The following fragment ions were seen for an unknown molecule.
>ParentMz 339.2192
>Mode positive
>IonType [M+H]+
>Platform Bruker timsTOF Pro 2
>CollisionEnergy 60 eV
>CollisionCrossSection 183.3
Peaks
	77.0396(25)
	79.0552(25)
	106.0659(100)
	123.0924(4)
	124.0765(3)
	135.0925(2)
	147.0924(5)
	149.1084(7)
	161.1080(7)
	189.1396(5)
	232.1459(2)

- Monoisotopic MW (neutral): 338.2107
- The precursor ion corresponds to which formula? C20H27N4O+
- Peak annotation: 161.1080 C10H13N2+; 149.1084 C9H13N2+; 147.0924 C9H11N2+; 106.0659 C7H8N+; 77.0396 C6H5+
- What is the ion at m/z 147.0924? C9H11N2+
- Fragment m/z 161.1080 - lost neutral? C10H14N2O
- Neutral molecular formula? C20H26N4O
- Sum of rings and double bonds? 10
- Does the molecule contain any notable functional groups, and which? amide; pyridine; piperidine; imidazole
- Structure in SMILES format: Cc1cnc(C(=O)N2CCC(c3ncc4n3CCCC4)CC2)cc1C
